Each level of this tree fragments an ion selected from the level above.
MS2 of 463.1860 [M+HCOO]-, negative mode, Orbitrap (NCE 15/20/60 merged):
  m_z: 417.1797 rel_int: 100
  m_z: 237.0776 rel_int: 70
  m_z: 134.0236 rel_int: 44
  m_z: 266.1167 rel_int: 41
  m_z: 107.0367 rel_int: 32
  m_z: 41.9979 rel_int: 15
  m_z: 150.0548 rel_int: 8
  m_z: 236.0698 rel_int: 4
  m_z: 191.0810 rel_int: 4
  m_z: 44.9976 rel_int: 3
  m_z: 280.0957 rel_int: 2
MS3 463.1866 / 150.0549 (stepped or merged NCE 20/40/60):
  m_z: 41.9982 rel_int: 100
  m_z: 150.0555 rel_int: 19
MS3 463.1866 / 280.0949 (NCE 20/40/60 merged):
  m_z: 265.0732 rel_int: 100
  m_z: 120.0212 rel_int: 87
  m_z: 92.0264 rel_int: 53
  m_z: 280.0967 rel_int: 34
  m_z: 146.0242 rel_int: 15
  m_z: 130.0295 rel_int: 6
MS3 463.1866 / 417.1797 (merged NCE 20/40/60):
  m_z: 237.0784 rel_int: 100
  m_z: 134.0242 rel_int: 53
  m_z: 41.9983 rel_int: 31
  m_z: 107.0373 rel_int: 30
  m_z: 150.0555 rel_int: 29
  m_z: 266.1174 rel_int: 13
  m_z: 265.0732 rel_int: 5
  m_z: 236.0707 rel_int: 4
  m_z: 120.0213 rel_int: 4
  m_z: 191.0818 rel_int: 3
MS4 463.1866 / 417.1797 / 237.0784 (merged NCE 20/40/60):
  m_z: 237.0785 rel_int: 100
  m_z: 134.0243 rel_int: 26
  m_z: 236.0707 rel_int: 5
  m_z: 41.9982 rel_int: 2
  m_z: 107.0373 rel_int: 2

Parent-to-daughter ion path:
C26H27N2O6-, minus C18H19NO4 gives C8H8NO2-
C26H27N2O6-, minus CH2O2 gives C25H25N2O4-, minus C10H14NO2 gives C15H11NO2-
- Neutral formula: C25H26N2O4
- SMILES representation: CCOc1ccc(NC(=O)C(Cc2ccccc2)NC(=O)c2ccc(OC)cc2)cc1
